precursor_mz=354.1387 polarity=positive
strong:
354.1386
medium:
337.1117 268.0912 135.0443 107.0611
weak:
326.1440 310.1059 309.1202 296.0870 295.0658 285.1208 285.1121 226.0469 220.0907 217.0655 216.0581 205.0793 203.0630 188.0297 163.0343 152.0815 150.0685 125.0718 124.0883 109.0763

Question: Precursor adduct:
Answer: [M+H]+
Question: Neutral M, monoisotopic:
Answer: 353.1310
Question: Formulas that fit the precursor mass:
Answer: C18H19N5OS (+1.1 ppm), C16H26Cl2FNO2 (-2.9 ppm), C12H21F2N5O3S (-5.4 ppm), C18H24FNOS2 (+8.7 ppm), C22H21ClFN (-9.2 ppm); 68 CHNOPSFCl formulas within 10 ppm
Question: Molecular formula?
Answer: C18H19N5OS
Question: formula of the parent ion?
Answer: C18H20N5OS+
Question: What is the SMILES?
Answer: n1cnc2sc3c(c2c1N1Cc2nc(C)nc(O)c2C1)CCC(C)C3
Question: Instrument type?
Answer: Bruker timsTOF Pro 2
Question: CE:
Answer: 20/40/60 eV combined
Question: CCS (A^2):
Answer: 187.9
